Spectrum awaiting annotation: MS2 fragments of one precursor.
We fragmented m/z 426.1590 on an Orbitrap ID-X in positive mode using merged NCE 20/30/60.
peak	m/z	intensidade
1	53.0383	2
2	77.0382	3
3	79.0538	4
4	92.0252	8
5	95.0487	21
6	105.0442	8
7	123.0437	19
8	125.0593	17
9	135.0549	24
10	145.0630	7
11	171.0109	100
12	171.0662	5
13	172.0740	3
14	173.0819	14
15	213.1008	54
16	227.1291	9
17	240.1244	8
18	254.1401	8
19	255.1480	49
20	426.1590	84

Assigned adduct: [M+H]+. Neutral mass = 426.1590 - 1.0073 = 425.1517 Da.
Mass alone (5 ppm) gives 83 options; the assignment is C21H23N5O3S, error -1.0 ppm, RDBE 13.
Fragment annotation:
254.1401 C14H16N5+, loss of C7H8O3S
240.1244 C13H14N5+, loss of C8H10O3S
227.1291 C13H15N4+, loss of C8H9NO3S
171.0662 C9H7N4+, loss of C12H17NO3S
171.0109 C7H7O3S+, loss of C14H17N5
95.0487 C6H7O+, loss of C15H17N5O2S
79.0538 C6H7+, loss of C15H17N5O3S
77.0382 C6H5+, loss of C15H19N5O3S; phenyl
Output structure COc1ccc(S(=O)(=O)N(C)c2nc3ccccc3n3c(CC(C)C)nnc23)cc1, formula C21H23N5O3S.
